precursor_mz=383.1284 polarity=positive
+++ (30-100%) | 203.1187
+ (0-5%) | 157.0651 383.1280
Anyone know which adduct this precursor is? [M+H]+
Neutral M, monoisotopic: 382.1197
Composition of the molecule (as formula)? C20H19ClN4O2
What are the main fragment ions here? 203.1187 C12H15N2O+
Structure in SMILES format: NC(=O)Cc1cccc2c1CCN(Cc1nc(-c3cccc(Cl)c3)no1)C2
Instrument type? Bruker timsTOF Pro 2
Energy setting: 20 eV
CCS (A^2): 197.5
